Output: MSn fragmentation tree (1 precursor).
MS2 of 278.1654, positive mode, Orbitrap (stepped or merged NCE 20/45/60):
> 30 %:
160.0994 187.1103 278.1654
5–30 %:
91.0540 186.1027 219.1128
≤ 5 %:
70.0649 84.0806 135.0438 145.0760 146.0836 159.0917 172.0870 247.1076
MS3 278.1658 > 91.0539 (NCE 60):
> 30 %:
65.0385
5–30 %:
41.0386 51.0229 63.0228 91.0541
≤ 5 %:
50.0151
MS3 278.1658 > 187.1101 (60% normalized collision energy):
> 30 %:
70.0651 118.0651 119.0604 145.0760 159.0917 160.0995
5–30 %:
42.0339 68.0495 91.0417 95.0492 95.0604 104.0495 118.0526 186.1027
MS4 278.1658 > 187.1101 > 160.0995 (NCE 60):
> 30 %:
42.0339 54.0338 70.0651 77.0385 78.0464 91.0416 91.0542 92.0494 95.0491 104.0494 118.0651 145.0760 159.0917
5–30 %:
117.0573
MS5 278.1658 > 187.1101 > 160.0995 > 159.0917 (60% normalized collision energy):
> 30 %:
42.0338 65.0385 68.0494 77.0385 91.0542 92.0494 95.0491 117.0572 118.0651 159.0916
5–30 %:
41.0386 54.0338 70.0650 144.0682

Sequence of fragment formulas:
C18H20N3+ -(C11H13N3)-> C7H7+
C18H20N3+ -(C7H7)-> C11H13N3+ -(CHN)-> C10H12N2+ -(H)-> C10H11N2+
Ionized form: [M+H]+. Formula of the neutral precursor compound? C18H19N3. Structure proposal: C(Nc1cccc(-c2nc(C)c(C)[nH]2)c1)c1ccccc1.
